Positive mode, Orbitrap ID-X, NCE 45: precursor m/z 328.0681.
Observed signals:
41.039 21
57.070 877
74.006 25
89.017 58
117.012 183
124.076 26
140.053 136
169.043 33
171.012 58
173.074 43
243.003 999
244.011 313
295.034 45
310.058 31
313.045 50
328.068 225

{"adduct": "[M+H]+", "formula": "C14H15ClFN3OS", "smiles": "CC(C)(C)C(=O)c1sc(Nc2ccc(F)c(Cl)c2)nc1N"}
